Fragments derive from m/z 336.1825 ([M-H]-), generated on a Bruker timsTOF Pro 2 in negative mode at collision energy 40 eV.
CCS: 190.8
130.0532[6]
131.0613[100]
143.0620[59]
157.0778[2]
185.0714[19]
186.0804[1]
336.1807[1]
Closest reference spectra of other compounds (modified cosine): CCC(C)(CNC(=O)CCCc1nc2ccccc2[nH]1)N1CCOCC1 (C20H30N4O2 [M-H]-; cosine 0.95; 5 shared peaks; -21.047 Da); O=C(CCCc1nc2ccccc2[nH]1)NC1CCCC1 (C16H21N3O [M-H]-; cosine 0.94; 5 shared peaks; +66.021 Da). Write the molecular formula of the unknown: C19H23N5O. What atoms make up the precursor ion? C19H22N5O-. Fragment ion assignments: 185.0714 C11H9N2O-; 143.0620 C9H7N2-; 131.0613 C8H7N2-. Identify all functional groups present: amide, benzene ring, pyrrolidine, imidazole, pyrazole. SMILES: O=C(CCCc1nc2ccccc2[nH]1)N1CCCC1Cn1cccn1.
